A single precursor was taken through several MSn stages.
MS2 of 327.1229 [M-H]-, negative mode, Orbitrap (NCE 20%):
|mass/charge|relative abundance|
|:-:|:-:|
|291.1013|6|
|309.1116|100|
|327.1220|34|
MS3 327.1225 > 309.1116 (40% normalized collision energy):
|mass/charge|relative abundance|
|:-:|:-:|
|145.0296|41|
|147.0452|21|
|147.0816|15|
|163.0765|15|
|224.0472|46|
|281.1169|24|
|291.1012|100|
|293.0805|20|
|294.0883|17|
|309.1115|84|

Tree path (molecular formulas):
C19H19O5- -(H2O)-> C19H17O4-
Formula	C19H20O5
Smiles	CC1CC(=O)C2=C(CCC3(O)C2C(=O)c2cccc(O)c2C3O)C1
Name	Panglimycin C
